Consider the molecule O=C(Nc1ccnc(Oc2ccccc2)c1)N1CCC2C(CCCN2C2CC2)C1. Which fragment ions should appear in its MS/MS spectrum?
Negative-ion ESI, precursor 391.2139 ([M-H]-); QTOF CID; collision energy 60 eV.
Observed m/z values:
s (over 30%): 211.050 185.073 144.046 142.066 135.020 134.011
m (5 to 30%): 363.177 118.065 117.034 93.033
w (up to 5%): 219.124 120.044 92.050
